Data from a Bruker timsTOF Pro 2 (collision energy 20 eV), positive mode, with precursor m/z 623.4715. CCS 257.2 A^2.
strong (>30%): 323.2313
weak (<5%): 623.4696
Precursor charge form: [2M+Na]+. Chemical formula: C16H32N2O3.
